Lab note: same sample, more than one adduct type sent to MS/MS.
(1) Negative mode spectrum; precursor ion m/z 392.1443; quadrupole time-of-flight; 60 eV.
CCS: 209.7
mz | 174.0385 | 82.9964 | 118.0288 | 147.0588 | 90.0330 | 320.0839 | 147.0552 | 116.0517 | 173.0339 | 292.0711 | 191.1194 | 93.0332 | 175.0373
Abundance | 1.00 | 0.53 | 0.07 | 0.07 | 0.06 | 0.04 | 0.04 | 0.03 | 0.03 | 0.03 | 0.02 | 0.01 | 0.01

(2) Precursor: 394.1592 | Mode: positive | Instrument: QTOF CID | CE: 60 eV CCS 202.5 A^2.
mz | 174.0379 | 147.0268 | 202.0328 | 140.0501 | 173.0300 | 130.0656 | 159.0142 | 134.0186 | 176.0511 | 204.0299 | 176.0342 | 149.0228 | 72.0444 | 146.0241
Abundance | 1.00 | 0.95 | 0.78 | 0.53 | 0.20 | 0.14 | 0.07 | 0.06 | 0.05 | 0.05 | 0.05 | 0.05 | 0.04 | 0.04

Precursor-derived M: 393.1516 from 392.1443 as [M-H]-; 393.1519 from 394.1592 as [M+H]+.
Q: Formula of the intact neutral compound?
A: C22H23N3O2S
Q: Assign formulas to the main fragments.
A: from the [M-H]- precursor, 174.0385 C10H8NS-; 118.0288 C7H4NO-; 90.0330 C6H4N-; 82.9964 C4H3S-
Q: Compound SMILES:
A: CCN(CC)C(=O)c1ccc(NC(=O)c2ccc(-c3cccs3)nc2C)cc1
